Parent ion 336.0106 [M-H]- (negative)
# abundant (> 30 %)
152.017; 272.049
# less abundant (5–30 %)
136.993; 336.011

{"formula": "C13H11N3O4S2", "fragments": "272.049 C13H10N3O2S-, 152.017 C7H6NOS-, 136.993 C6H3NOS-", "neutral_losses": "O2S (sulfur dioxide) to 272.049", "smiles": "c1ccc(NC(=O)C2=C(O)c3sccc3S(=O)(=O)N2C)nc1", "name": "tenoxicam", "instrument": "Orbitrap ID-X", "collision_energy": "15% (normalized)"}
